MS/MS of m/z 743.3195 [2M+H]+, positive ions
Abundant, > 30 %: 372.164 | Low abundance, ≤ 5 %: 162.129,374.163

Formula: C21H25NO3S
Fragments: 372.164 C21H26NO3S+; 162.129 C11H16N+
Groups: amide; sulfone; benzene ring
Name: 2-[3-(ethanesulfonyl)phenyl]-1-(3-ethyl-1,2,3,4-tetrahydroisoquinolin-2-yl)ethan-1-one
Smiles: CCC1Cc2ccccc2CN1C(=O)Cc1cccc(S(=O)(=O)CC)c1
Instrument: Bruker timsTOF Pro 2
Collision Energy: 40 eV
Ccs: 260.0
